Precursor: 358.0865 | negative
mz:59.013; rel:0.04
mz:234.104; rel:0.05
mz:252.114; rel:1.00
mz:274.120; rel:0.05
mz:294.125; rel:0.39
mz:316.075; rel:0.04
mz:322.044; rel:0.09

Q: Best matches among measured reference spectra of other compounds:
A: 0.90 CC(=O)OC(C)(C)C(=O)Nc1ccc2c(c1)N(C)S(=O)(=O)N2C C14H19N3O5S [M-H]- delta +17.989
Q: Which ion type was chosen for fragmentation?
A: [M-H]-
Q: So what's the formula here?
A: C14H18FN3O5S
Q: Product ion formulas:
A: 294.125 C14H17FN3O3-, 252.114 C12H15FN3O2-, 234.104 C12H13FN3O-
Q: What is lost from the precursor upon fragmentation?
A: O2S (sulfur dioxide) to 294.125
Q: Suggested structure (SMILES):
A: CC(=O)OC(C)(C)C(=O)Nc1cc2c(cc1F)N(C)S(=O)(=O)N2C
Q: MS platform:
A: Orbitrap ID-X
Q: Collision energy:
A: NCE 15%
